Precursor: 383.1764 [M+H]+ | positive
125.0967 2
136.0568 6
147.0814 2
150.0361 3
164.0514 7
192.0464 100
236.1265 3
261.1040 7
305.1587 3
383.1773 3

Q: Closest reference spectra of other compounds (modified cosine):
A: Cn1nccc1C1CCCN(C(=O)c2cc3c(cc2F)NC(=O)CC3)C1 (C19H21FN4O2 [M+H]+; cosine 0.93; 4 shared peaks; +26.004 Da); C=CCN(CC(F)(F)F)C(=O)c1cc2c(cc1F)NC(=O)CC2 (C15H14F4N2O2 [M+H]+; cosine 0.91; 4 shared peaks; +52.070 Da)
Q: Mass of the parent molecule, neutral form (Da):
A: 382.1693
Q: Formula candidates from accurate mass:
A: C22H23FN2O3 (-0.4 ppm), C18H32Cl2O4 (+3.6 ppm), C15H28FN2O6P (+5.8 ppm), C19H27FN2O3S (-9.2 ppm); 88 CHNOPSFCl formulas within 10 ppm
Q: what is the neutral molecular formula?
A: C22H23FN2O3
Q: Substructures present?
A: amide; lactam; benzene ring; pyrrolidine; aryl fluoride
Q: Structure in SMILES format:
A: c1(OCC)ccc(C2CCCN2C(=O)c2cc3c(cc2F)NC(=O)CC3)cc1
Q: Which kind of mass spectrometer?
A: Bruker timsTOF Pro 2
Q: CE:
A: stepped 20/40/60 eV
Q: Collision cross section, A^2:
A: 186.5
